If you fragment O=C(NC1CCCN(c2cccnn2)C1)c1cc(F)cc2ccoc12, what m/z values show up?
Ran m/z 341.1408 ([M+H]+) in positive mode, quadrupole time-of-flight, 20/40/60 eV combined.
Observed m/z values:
107.030  8
108.057  10
120.057  3
134.072  9
135.025  10
162.104  30
163.020  51
246.093  3
341.142  100
CCS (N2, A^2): 176.5
